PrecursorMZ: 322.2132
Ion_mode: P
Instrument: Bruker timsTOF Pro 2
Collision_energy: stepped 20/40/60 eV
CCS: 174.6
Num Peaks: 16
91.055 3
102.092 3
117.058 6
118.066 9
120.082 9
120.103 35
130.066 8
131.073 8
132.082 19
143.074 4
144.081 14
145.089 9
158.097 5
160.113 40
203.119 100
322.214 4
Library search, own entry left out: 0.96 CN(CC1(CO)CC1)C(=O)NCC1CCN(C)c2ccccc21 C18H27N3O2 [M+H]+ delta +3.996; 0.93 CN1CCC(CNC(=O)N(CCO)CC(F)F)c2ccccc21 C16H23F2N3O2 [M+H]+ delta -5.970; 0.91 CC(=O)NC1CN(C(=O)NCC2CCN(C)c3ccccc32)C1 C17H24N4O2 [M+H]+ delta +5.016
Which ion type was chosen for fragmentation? [M+H]+
Enter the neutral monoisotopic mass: 321.2052
Which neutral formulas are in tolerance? C17H27N3O3 (+2.1 ppm), C15H32NO4P (-3.0 ppm), C16H32ClNO3 (-3.6 ppm), C17H27F4N (-6.3 ppm), C14H31N3O3S (-8.4 ppm); 15 CHNOPSFCl formulas within 10 ppm
What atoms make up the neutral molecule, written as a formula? C17H27N3O3
Precursor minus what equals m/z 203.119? C5H13NO2
Deduced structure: COCCC(CO)NC(=O)NCC1CCN(C)c2ccccc21
